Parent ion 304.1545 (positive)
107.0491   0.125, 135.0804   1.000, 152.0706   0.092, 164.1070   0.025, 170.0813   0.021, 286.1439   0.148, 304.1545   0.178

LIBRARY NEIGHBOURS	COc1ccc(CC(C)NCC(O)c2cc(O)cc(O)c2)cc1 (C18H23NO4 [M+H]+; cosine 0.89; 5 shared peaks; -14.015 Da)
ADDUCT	[M+H]+
CANDIDATE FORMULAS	C17H21NO4 (+0.5 ppm), C10H18F5N5 (-3.3 ppm), C18H17N5 (-3.9 ppm), C12H21F4NO3 (+4.8 ppm); 12 CHNOPSFCl formulas within 5 ppm
FORMULA	C17H21NO4
PRECURSOR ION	C17H22NO4+
FRAGMENTS	286.1439 C17H20NO3+, 152.0706 C8H10NO2+, 135.0804 C9H11O+, 107.0491 C7H7O+
SMILES	CC(Cc1ccc(O)cc1)NCC(O)c1cc(O)cc(O)c1
NAME	fenoterol
INSTRUMENT	Orbitrap ID-X
COLLISION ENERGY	20% (normalized)
